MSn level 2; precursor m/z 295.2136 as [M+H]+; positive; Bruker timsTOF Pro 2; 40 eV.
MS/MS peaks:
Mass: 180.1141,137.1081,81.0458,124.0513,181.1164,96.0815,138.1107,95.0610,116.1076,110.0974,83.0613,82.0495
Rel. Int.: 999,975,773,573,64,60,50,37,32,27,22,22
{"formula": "C15H26N4O2", "smiles": "CCC1COCCN1C(=O)NCc1nccn1CC(C)C"}
